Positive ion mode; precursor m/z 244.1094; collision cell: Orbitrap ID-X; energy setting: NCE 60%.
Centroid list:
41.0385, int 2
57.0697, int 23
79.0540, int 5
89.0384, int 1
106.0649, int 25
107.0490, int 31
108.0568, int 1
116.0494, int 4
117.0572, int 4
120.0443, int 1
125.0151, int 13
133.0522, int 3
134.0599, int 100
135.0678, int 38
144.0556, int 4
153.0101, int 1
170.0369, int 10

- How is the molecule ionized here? [M+H]+
- Candidate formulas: C10H14FN3O3 (+0.8 ppm), C11H18NO3P (-1.3 ppm), C12H18ClNO2 (-2.0 ppm), C7H15F2N3O4 (-3.9 ppm), C5H15ClFN7O (+4.4 ppm); 8 CHNOPSFCl formulas within 5 ppm
- Identify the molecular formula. C12H18ClNO2
- Parent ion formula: C12H19ClNO2+
- Any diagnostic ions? 125.0151 = chlorobenzyl, 57.0697 = butyl cation
- Class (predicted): Halophenols
- What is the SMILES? CC(C)(C)NCC(O)c1ccc(O)cc1Cl
- Name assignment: Hoku-81
